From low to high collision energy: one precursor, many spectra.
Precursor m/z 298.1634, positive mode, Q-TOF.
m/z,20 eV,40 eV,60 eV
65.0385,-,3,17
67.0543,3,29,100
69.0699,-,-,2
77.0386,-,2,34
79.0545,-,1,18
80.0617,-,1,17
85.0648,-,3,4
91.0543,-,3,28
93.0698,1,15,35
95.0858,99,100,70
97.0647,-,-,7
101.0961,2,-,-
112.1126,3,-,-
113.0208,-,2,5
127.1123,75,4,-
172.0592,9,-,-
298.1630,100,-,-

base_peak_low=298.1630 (C13H23F3NO3+); base_peak_high=67.0543 (C5H7+)
Question: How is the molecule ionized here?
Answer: [M+H]+
Question: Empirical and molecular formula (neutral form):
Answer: C13H22F3NO3
Question: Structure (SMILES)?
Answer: COC1(C)CC(NC(=O)CCOCC(F)(F)F)C1(C)C
Question: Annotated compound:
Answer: N-(3-methoxy-2,2,3-trimethylcyclobutyl)-3-(2,2,2-trifluoroethoxy)propanamide
